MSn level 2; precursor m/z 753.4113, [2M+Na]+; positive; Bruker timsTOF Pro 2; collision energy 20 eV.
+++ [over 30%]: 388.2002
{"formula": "C22H27N3O2", "fragments": "388.2002 C22H27N3NaO2+"}
